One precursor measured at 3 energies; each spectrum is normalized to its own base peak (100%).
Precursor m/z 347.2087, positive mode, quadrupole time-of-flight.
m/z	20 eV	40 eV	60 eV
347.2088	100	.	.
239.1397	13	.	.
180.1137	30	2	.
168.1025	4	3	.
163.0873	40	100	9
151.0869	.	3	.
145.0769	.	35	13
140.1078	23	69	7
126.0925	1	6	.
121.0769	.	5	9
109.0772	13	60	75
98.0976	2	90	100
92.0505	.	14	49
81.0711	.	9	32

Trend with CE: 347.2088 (C18H27N4O3+) dominant early, 98.0976 (C6H12N+) dominant late.
adduct: [M+H]+
formula: C18H26N4O3
smiles: CC(=O)NC(C(=O)NCCC(=O)Nc1cccc(C)n1)C1CCCC1
